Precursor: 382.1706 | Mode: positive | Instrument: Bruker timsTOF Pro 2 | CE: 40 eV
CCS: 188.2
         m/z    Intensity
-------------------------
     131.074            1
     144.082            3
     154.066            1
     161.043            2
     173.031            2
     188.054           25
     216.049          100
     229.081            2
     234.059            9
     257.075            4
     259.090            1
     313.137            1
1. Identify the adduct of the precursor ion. [M+H]+
2. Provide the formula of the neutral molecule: C20H23N5OS
3. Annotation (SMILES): Cc1ccc(-c2nc(C(=O)N3CCCC(Cn4ccnn4)C3)cs2)c(C)c1
